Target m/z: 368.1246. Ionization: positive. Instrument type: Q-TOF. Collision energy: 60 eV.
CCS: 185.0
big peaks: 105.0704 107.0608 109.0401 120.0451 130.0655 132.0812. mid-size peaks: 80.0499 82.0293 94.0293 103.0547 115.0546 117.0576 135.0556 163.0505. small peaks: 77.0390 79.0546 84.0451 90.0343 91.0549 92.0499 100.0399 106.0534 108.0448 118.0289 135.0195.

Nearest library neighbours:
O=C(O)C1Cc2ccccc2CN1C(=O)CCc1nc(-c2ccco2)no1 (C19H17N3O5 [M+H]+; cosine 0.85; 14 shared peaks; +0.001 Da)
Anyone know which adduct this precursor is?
[M+H]+
Determine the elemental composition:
C19H17N3O5
Product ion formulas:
132.0812 C9H10N+; 130.0655 C9H8N+; 109.0401 C5H5N2O+; 107.0608 C6H7N2+; 105.0704 C8H9+
Which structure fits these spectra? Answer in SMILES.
O=C(O)C1Cc2ccccc2CN1C(=O)CCc1nc(-c2ccoc2)no1
Library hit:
2-{3-[3-(furan-3-yl)-1,2,4-oxadiazol-5-yl]propanoyl}-1,2,3,4-tetrahydroisoquinoline-3-carboxylic acid
